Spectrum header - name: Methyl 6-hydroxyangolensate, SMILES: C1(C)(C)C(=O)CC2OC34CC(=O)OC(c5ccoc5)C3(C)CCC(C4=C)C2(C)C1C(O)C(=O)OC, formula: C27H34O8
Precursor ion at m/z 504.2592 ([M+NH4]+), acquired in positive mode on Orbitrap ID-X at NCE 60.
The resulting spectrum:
{67.0540, 335}[C5H7+] {81.0333, 343}[C5H5O+] {83.0489, 299}[C5H7O+] {93.0697, 260}[C7H9+] {95.0488, 999}[C6H7O+] {107.0490, 200}[C7H7O+] {121.0644, 149}[C8H9O+] {131.0853, 157}[C10H11+] {133.0646, 211}[C9H9O+] {149.0595, 172}[C9H9O2+]
{159.0800, 167}[C11H11O+] {173.0962, 275}[C12H13O+]
